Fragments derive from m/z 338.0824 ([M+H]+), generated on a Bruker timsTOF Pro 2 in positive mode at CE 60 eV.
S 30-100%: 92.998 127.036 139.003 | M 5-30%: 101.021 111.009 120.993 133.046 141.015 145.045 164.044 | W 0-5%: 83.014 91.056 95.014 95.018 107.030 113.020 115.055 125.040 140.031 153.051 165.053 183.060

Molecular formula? C16H13F2NO5
Deduced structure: O=C(O)c1coc(C(=O)NC2CCOC2c2ccc(F)c(F)c2)c1
